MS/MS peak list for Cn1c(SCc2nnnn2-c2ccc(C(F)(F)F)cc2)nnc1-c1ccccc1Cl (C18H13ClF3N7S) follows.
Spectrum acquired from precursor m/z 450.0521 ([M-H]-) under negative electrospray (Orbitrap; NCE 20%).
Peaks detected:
407.0350 999
224.0048 89 C9H7ClN3S-
201.9938 47
